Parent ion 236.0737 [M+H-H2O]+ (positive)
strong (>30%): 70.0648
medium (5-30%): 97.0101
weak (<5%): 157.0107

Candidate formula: C12H15NO3S
What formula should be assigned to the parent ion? C12H14NO2S+
What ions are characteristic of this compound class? 70.0648 = pyrrolinium (proline/pyrrolidine immonium)
Canonical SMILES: O=C(O)CC1CCCN1C(=O)Cc1ccsc1
Instrument: Orbitrap ID-X
Energy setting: 60% (normalized)
